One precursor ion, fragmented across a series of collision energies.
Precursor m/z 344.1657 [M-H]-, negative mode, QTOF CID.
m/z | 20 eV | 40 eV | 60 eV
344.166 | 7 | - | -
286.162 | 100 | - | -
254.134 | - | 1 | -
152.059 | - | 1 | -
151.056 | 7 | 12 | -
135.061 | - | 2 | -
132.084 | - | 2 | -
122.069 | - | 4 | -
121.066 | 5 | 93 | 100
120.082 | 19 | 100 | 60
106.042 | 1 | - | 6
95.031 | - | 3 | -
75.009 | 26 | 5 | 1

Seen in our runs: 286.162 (C18H21FNO-) tops the low-energy scan, 121.066 (C8H9O-) tops the high-energy scan.
1. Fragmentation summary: 286.162 C18H21FNO-; 151.056 C9H8FO-; 121.066 C8H9O-; 120.082 C8H10N-
2. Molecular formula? C20H24FNO3
3. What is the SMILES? Cc1cc(C)cc(OCC(=O)NCC(CO)Cc2ccc(F)cc2)c1
